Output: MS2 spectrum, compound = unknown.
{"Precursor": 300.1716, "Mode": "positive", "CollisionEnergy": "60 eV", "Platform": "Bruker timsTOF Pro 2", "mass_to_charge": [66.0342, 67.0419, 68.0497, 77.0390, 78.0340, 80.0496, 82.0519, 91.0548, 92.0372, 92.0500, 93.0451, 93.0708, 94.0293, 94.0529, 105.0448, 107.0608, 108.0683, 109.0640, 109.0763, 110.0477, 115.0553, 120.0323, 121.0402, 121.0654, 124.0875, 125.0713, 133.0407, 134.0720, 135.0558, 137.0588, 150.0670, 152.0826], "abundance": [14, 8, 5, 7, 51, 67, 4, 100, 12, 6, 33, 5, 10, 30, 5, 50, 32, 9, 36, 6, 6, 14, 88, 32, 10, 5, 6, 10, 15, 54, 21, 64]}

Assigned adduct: [M+H]+. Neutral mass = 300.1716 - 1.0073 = 299.1643 Da.
formula_candidates=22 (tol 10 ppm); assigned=C17H21N3O2; error=+3.2 ppm; rdbe=9
So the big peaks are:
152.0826 C7H10N3O+, loss of C10H12O
121.0402 C6H5N2O+, loss of C11H17NO
109.0763 C6H9N2+, loss of C11H13NO2
107.0608 C6H7N2+, loss of C11H15NO2
91.0548 C7H7+, loss of C10H15N3O2; benzyl/tropylium
80.0496 C5H6N+, loss of C12H16N2O2
78.0340 C5H4N+, loss of C12H18N2O2
Our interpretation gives N-[1-(2-methoxyphenyl)propyl]-2-(methylamino)pyridine-4-carboxamide (C17H21N3O2): CCC(NC(=O)c1ccnc(NC)c1)c1ccccc1OC
